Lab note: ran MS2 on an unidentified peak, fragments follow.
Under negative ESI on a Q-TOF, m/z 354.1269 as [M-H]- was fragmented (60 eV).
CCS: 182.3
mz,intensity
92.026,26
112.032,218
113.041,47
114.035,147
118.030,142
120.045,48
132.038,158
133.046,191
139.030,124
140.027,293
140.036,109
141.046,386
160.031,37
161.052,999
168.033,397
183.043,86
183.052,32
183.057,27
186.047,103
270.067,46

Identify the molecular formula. C19H18FN3O3
Tentative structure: C(CO)(NC(=O)c1c[nH]nc1-c1ccccc1F)c1cccc(OC)c1
